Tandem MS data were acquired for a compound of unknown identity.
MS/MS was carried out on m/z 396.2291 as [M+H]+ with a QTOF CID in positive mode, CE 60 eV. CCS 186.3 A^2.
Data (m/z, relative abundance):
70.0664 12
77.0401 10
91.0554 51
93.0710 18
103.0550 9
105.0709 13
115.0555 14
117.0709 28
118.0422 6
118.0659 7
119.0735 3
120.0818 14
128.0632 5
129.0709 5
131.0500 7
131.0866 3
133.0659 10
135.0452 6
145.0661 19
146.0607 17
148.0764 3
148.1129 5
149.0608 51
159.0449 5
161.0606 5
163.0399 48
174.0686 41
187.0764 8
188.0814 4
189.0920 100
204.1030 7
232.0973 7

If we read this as [M+H]+, the neutral should be 396.2291 - 1.0073 = 395.2218 Da.
53 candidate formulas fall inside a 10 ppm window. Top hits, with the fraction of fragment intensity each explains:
C20H30FN3O4 -0.5 ppm, 100%
C23H29N3O3 +2.4 ppm, 97%
C17H30N7O2P +5.0 ppm, 100%
Coverage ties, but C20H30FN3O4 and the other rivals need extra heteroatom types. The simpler C23H29N3O3 is right (+2.4 ppm; RDBE 11).
Here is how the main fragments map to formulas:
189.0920 C12H13O2+, loss of C11H17N3O
149.0608 C9H9O2+, loss of C14H21N3O
146.0607 C9H8NO+, loss of C14H22N2O2
145.0661 C10H9O+, loss of C13H21N3O2
117.0709 C9H9+, loss of C14H21N3O3
93.0710 C7H9+, loss of C16H21N3O3
91.0554 C7H7+, loss of C16H23N3O3; benzyl/tropylium
Each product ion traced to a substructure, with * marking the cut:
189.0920 *CCCC(*)c1cccc2c1OCCO2
149.0608 *C(*)c1cccc2c1OCCO2
146.0607 *Cc1ccc(CNC(*)=O)cc1
Verdict: CN(C)Cc1ccc(CNC(=O)N2CCCC2c2cccc3c2OCCO3)cc1 (formula C23H29N3O3).
